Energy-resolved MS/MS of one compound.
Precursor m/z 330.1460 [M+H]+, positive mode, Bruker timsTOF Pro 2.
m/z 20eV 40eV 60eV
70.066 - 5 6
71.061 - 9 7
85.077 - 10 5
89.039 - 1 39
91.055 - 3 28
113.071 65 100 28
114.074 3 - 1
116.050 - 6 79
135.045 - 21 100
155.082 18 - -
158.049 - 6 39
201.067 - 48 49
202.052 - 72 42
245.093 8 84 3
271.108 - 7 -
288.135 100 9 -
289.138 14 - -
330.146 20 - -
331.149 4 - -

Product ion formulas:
288.135 C15H18N3O3+, 245.093 C13H13N2O3+, 202.052 C11H8NO3+, 201.067 C11H9N2O2+, 158.049 C9H6N2O+, 155.082 C7H11N2O2+, 116.050 C8H6N+, 113.071 C5H9N2O+
So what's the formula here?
C17H19N3O4
Which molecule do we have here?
1-{4-[5-(2-methoxyphenyl)-1,2-oxazole-3-carbonyl]piperazin-1-yl}ethan-1-one
Candidate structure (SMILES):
c1(-c2cc(C(=O)N3CCN(C(C)=O)CC3)no2)ccccc1OC
